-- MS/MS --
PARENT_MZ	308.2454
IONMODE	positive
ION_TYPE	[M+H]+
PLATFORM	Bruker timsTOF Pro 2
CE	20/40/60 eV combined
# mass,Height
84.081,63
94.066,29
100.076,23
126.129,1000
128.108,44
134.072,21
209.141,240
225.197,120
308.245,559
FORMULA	C16H29N5O
SMILES	COC1CC(c2nc(C)n[nH]2)N(CCN2CCC(C)CC2)C1
NAME	1-{2-[(2S,4R)-4-methoxy-2-(3-methyl-1H-1,2,4-triazol-5-yl)pyrrolidin-1-yl]ethyl}-4-methylpiperidine
